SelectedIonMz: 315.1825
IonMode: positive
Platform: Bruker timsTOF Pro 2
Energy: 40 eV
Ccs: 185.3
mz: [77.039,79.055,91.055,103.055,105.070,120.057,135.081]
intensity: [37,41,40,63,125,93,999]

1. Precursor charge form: [M+H]+
2. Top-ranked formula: C17H22N4O2
3. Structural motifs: lactam; methoxy; secondary amine; benzene ring; pyrazole
4. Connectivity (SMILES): COc1cc(CNC2CCN(c3cnn(C)c3)C2=O)ccc1C
5. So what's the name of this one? 3-{[(3-methoxy-4-methylphenyl)methyl]amino}-1-(1-methyl-1H-pyrazol-4-yl)pyrrolidin-2-one
